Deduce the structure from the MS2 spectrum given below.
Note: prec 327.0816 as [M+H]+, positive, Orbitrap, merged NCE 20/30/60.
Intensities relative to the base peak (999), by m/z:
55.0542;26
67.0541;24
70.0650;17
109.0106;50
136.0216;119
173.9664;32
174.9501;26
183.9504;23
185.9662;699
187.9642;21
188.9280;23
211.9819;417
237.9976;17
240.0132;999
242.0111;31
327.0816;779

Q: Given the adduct [M+H]+, what is the neutral mass? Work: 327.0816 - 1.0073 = 326.0743 Da.
Elemental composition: C13H19BrN4O, +0.3 ppm, RDBE 6.
The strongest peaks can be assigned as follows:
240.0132 C9H11BrN3+, loss of C4H9NO
211.9819 C7H7BrN3+, loss of C6H13NO
185.9662 C5H5BrN3+, loss of C8H15NO
173.9664 C4H5BrN3+, loss of C9H15NO
Putative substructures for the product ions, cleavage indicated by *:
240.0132 *C1CCN(c2ncc(Br)cn2)CC1
173.9664 *N(*)c1ncc(Br)cn1
This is 1-[1-(5-Bromopyrimidin-2-yl)piperidin-4-yl]pyrrolidin-3-ol (C13H19BrN4O): OC1CCN(C2CCN(c3ncc(Br)cn3)CC2)C1
